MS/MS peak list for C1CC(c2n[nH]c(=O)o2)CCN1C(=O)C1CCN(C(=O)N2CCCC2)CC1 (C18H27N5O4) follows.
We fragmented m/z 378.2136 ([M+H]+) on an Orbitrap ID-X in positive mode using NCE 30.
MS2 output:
#ProductMz;I(rel);assignment
98.0600;43;C5H8NO+
170.0925;17;C7H12N3O2+
196.0717;29;C8H10N3O3+
209.1285;22;C11H17N2O2+
263.1504;27;C13H19N4O2+
264.1343;51;C13H18N3O3+
307.1403;100;C14H19N4O4+
325.1506;26;
